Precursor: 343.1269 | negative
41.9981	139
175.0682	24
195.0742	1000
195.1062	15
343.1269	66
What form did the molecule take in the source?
[M-H]-
Predicted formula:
C16H19F3N2O3
Fragment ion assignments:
41.9981 CNO-
Substructures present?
carboxylic acid, urea, benzene ring, piperidine, trifluoromethyl
Structure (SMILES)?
O=C(O)C(CNC(=O)N1CCC(C(F)(F)F)CC1)c1ccccc1
Instrument:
Orbitrap ID-X
Collision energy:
15% (normalized)
